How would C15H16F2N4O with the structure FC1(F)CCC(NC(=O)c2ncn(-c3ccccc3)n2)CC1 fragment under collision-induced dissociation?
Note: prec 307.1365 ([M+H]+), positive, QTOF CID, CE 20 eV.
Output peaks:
"MZ","I(rel)"
"99.0612","4"
"171.0674","3"
"172.0510","21"
"189.0776","53"
"267.1239","7"
"287.1304","100"
"307.1366","94"
